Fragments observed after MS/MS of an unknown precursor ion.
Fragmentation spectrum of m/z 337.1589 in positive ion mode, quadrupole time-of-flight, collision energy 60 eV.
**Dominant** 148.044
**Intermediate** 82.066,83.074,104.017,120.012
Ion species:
[M+H]+
So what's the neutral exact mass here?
336.1508
Can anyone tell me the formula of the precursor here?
C17H25N2O3S+
Molecular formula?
C17H24N2O3S
Enter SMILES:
O=C(CN1CCS(=O)(=O)CC1)N1CCC(c2ccccc2)CC1
